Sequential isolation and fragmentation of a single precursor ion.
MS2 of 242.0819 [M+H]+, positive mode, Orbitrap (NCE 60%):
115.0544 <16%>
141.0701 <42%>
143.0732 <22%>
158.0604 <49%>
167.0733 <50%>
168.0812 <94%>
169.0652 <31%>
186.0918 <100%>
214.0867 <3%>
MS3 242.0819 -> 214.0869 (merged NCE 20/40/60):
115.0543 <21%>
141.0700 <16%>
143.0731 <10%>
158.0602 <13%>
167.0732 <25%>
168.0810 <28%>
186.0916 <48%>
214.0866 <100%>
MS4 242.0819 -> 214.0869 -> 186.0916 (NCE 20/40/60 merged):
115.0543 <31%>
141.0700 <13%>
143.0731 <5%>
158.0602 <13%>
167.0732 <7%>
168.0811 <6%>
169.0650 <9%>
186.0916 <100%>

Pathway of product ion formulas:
C14H12NO3+ -(CO)-> C13H12NO2+ -(CO)-> C12H12NO+
- Which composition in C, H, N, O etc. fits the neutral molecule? C14H11NO3
- Putative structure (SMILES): CC1(C)C(=O)NC2=C1C(=O)C(=O)c1ccccc12
